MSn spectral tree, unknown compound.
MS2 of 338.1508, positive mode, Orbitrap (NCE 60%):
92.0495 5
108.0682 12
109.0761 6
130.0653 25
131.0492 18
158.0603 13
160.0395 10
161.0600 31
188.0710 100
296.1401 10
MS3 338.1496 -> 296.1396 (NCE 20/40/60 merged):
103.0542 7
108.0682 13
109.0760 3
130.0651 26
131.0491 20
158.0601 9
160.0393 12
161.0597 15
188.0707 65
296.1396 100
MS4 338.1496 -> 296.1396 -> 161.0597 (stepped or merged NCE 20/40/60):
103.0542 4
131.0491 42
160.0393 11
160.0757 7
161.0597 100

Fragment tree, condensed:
C19H20N3O3+ -(C2H2O)-> C17H18N3O2+ -(C7H9N3)-> C10H9O2+
ADDUCT: [M+H]+
FORMULA: C19H19N3O3
CLASS: Benzodiazepines
NAME: Talampanel
SMILES: CC(=O)N1N=C(c2ccc(N)cc2)c2cc3c(cc2CC1C)OCO3
